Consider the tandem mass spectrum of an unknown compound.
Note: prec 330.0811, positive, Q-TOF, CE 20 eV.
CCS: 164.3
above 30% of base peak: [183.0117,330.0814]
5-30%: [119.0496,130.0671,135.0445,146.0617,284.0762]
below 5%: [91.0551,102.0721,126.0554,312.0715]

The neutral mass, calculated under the [M+H]+ assumption, is 330.0811 - 1.0073 = 329.0738 Da.
Of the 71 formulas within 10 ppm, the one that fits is C14H16FNO5S (+1.5 ppm, RDBE 7).
Fragment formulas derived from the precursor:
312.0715 C14H15FNO4S+, loss of water (H2O)
284.0762 C13H15FNO3S+, loss of formic acid (or H2O + CO) (CH2O2)
146.0617 C6H9FNO2+, loss of C8H8O3S
130.0671 C6H9FNO+, loss of C8H8O4S
119.0496 C8H7O+, loss of C6H10FNO4S
91.0551 C4H8FO+, loss of C10H9NO4S
Best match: O=C(O)C(F)C1CCN(S(=O)(=O)c2cccc3c2OCC3)C1 [C14H16FNO5S]
